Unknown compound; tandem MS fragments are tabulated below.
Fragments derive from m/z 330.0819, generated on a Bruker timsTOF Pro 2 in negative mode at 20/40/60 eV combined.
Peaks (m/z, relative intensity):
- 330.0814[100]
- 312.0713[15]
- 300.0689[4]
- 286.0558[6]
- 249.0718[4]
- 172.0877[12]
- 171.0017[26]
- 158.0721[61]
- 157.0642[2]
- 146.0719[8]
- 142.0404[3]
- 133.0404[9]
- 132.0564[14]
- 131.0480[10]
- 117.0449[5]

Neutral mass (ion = [M-H]-): 330.0819 + 1.0073 = 331.0892 Da.
formula_candidates=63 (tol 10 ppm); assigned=C17H15ClFN3O; error=+1.2 ppm; rdbe=11
Assign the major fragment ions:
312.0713 C17H12ClFN3-, loss of water (H2O)
300.0689 C16H12ClFN3-, loss of formaldehyde (CH2O)
286.0558 C15H10ClFN3-, loss of C2H4O
172.0877 C10H10N3-, loss of C7H4ClFO
171.0017 C8H5ClFO-, loss of C9H9N3
158.0721 C9H8N3-, loss of C8H6ClFO
146.0719 C8H8N3-, loss of C9H6ClFO
132.0564 C7H6N3-, loss of C10H8ClFO
117.0449 C7H5N2-, loss of C10H9ClFNO
The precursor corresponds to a C17H15ClFN3O species with structure Fc1ccc(C2CN(c3nc4ccccc4[nH]3)CCO2)cc1Cl.
